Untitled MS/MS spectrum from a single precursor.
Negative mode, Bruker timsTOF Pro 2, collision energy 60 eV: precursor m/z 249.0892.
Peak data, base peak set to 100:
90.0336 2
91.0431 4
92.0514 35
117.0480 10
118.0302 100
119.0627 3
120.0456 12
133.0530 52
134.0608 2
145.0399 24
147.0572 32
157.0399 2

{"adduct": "[M-H]-", "neutral_mass": "250.0954", "precursor_ion": "C12H13N2O4-", "fragments": "147.0572 C8H7N2O-, 133.0530 C8H7NO-, 120.0456 C7H6NO-, 118.0302 C7H4NO-, 92.0514 C6H6N-", "formula": "C12H14N2O4", "rdbe": "7", "class": "Organic acids and derivatives > Carboxylic acids and derivatives", "groups": "ester; amide; methoxy; benzene ring", "smiles": "CC(=O)Nc1ccc(C(=O)NCC(=O)OC)cc1"}
